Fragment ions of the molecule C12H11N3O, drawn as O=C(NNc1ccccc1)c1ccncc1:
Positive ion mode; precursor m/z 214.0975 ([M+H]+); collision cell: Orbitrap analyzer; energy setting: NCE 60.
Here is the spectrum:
65.038 (3), 66.034 (2), 67.041 (2), 78.034 (7, C5H4N+), 79.041 (100, C5H5N+), 80.049 (8, C5H6N+), 92.049 (2, C6H6N+), 93.045 (7, C5H5N2+), 93.057 (29, C6H7N+), 94.052 (3, C5H6N2+), 96.044 (3), 105.045 (31, C6H5N2+), 108.068 (3, C6H8N2+), 121.039 (29, C6H5N2O+), 123.055 (13, C6H7N2O+)
